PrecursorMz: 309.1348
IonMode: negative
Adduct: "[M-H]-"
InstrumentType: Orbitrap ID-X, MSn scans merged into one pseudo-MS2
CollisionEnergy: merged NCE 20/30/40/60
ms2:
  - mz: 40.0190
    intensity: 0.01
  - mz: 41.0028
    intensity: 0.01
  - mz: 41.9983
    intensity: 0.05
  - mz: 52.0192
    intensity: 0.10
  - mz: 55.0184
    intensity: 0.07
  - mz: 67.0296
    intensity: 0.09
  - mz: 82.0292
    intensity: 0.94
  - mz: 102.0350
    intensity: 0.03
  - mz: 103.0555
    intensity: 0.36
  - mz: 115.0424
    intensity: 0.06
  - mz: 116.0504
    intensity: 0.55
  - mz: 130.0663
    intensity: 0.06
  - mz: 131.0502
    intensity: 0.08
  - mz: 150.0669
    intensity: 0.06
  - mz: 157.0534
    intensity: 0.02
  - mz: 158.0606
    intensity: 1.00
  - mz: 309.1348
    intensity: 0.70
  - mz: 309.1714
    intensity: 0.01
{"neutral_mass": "310.1430", "precursor_ion": "C17H17N4O2-", "fragments": "158.0606 C10H8NO-, 116.0504 C8H6N-, 82.0292 C4H4NO-, 67.0296 C3H3N2-, 52.0192 C3H2N-", "diagnostic_ions": "41.9983 = cyanate", "formula": "C17H18N4O2", "rdbe": "11", "groups": "amide; benzene ring; imidazole", "smiles": "Cc1onc(-c2ccccc2)c1C(=O)NCCCn1ccnc1"}
